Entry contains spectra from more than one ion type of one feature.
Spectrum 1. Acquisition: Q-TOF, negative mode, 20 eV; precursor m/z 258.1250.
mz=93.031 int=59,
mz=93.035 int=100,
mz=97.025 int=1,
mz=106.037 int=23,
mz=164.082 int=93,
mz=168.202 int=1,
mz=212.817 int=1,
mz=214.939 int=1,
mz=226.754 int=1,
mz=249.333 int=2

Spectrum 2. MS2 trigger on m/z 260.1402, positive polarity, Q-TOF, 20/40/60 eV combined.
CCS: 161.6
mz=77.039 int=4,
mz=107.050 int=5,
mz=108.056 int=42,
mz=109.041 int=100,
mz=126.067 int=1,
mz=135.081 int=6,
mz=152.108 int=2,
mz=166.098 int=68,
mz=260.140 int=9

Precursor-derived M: 259.1323 from 258.1250 as [M-H]-; 259.1329 from 260.1402 as [M+H]+.
From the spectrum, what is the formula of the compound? C14H17N3O2
Exercise: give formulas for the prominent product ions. from the [M-H]- precursor, 164.082 C8H10N3O-; 93.035 C6H5O-
Canonical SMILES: Cc1cc(C(=O)NC(C)COc2ccccc2)[nH]n1
